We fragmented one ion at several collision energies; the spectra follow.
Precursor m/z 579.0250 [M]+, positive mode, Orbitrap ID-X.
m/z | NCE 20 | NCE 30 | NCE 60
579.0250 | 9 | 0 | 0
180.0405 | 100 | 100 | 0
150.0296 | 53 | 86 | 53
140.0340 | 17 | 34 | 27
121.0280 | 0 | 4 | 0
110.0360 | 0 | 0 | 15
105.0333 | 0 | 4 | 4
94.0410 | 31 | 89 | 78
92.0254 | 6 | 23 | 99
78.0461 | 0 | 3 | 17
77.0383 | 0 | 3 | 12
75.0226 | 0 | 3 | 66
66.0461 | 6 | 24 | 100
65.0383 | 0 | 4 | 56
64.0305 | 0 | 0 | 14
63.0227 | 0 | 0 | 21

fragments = 140.0340 C6H6NO3+, 78.0461 C6H6+, 77.0383 C6H5+, 75.0226 C6H3+
formula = C20H15N6O11S2+
name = WST-8
smiles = COc1cc([N+](=O)[O-])ccc1-[n+]1nc(-c2ccc(S(=O)(=O)O)cc2S(=O)(=O)O)nn1-c1ccc([N+](=O)[O-])cc1
